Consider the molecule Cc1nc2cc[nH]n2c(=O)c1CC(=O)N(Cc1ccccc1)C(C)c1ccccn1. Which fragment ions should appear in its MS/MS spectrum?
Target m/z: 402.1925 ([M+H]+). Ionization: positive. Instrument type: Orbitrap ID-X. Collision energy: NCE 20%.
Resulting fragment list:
<pre>
106.065	7.0 C7H8N+
162.066	7.4 C8H8N3O+
190.061	22.4 C9H8N3O2+
213.139	100.0 C14H17N2+
252.113	10.8
280.109	7.6 C16H14N3O2+
297.135	4.2 C16H17N4O2+
402.193	18.5 C23H24N5O2+
</pre>
